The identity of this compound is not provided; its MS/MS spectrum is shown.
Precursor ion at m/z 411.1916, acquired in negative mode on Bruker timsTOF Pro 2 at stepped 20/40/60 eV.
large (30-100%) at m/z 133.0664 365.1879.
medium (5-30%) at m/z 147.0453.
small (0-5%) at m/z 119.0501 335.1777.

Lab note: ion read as [M+HCOO]-, so M = 411.1916 - 44.9982 = 366.1934 Da.
Accurate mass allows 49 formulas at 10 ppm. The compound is C22H26N2O3 (-2.6 ppm, 11 rings plus double bonds).
Sub-formulas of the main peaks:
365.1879 C22H25N2O3-, loss of formic acid from the adduct (CH2O2)
335.1777 C21H23N2O2-, loss of C2H4O3
147.0453 C9H7O2-, loss of C14H20N2O3
133.0664 C9H9O-, loss of C14H18N2O4
Q: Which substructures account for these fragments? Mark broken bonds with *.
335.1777 *c1ccccc1CC(*)C(=O)NCc1cccc(C(=O)NC(C)CC)c1
133.0664 *C1COc2ccccc2C1
With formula C22H26N2O3, the structure that explains the spectrum is CCC(C)NC(=O)c1cccc(CNC(=O)C2COc3ccccc3C2)c1.
Any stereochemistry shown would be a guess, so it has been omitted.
